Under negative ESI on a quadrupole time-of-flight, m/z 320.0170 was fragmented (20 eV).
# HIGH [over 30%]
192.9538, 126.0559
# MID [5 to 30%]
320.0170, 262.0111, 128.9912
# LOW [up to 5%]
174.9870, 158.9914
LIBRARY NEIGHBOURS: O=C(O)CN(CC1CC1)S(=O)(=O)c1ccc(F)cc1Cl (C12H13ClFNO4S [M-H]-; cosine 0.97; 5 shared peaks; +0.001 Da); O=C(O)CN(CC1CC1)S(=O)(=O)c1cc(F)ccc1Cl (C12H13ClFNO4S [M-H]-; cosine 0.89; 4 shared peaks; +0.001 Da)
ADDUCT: [M-H]-
NEUTRAL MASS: 321.0238
CANDIDATE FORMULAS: C12H13ClFNO4S (+1.5 ppm), C7H8ClF4N5O3 (-2.8 ppm), C9H10F2N5O2PS (-5.6 ppm), C17H7NO6 (-9.5 ppm); 86 CHNOPSFCl formulas within 10 ppm
FORMULA: C12H13ClFNO4S
PRECURSOR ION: C12H12ClFNO4S-
RDBE: 6
SMILES: O=C(O)CN(C1CCC1)S(=O)(=O)c1ccc(F)cc1Cl
